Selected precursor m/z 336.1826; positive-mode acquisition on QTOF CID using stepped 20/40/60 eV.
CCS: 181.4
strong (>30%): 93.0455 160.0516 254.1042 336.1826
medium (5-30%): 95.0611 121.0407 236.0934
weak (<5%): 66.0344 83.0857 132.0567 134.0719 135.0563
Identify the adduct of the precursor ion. [M+H]+. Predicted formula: C19H21N5O. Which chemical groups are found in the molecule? amide, benzene ring, imidazole. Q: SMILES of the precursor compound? Cc1cnc(C(=O)Nc2nc3ccccc3n2C2CCCCC2)cn1.
